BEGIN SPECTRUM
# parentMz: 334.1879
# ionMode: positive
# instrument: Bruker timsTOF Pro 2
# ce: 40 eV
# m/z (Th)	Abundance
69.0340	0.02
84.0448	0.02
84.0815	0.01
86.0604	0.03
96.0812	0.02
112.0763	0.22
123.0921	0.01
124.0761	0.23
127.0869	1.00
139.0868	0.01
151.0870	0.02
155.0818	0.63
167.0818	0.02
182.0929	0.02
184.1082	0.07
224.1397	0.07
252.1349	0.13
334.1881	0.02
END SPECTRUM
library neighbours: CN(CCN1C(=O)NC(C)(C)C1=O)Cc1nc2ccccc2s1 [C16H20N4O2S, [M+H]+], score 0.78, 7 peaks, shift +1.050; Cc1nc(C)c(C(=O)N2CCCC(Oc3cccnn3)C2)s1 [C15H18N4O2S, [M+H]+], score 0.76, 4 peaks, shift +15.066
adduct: [M+H]+
neutral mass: 333.1801
formula: C16H23N5O3
name: 3-{2-[3-(3-cyclopropyl-1,2,4-oxadiazol-5-yl)pyrrolidin-1-yl]ethyl}-5,5-dimethylimidazolidine-2,4-dione
smiles: CC1(C)NC(=O)N(CCN2CCC(c3nc(C4CC4)no3)C2)C1=O
